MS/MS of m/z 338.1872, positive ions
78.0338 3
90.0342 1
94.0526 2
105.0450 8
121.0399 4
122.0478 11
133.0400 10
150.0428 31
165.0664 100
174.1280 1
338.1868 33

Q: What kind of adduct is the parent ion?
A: [M+H]+
Q: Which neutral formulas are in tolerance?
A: C20H23N3O2 (+2.7 ppm), C14H25F2N3O4 (-4.1 ppm), C15H24ClN7 (+5.2 ppm), C15H29FNO4P (-5.6 ppm), C25H23N (-9.3 ppm); 30 CHNOPSFCl formulas within 10 ppm
Q: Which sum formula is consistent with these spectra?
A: C20H23N3O2
Q: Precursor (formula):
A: C20H24N3O2+
Q: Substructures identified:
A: methoxy; urea; benzene ring; pyridine
Q: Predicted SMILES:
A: COc1ccc(NC(=O)N2CC3(CCC3)C2c2ccccc2)c(C)n1
Q: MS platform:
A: Bruker timsTOF Pro 2
Q: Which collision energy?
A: stepped 20/40/60 eV
Q: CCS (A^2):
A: 183.6
